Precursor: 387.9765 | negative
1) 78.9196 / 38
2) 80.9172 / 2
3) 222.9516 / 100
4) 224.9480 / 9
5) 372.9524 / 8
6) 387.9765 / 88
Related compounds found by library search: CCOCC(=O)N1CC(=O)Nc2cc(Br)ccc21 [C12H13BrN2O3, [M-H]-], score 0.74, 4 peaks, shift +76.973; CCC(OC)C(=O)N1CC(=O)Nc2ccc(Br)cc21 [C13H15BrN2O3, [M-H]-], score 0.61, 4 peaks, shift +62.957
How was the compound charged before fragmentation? [M-H]-
Molecular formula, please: C16H12BrN3O2S
Annotated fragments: 372.9524 C15H8BrN3O2S-, 78.9196 Br-
Which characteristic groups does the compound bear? amide, methoxy, benzene ring, aryl bromide
Translate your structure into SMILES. COc1ccc(-c2nsc(NC(=O)c3ccccc3Br)n2)cc1
Instrument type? Bruker timsTOF Pro 2
CE: 20/40/60 eV combined
CCS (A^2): 185.3
